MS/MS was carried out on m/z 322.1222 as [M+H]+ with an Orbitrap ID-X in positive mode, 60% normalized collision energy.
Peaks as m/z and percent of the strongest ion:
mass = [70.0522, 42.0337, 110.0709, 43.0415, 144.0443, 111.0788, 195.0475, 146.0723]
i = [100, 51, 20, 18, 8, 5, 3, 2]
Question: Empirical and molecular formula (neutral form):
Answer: C15H19N3O3S
Question: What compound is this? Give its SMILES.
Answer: N(c1c(C)n[nH]c1C)S(=O)(=O)c1ccc2c(c1)CC(C)(C)O2
